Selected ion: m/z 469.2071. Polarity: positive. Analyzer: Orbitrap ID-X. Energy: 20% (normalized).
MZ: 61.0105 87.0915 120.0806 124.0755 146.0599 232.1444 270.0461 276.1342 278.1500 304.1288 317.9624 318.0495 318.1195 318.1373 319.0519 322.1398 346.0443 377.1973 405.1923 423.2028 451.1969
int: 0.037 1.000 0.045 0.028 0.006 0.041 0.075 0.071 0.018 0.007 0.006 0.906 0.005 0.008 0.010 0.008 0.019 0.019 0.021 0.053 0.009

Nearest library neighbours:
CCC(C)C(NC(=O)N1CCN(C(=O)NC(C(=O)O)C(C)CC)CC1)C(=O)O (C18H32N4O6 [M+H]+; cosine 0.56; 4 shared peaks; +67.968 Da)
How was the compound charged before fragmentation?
[M+H]+
Monoisotopic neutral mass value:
468.2009
Assigned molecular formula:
C24H28N4O6
Ion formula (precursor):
C24H29N4O6+
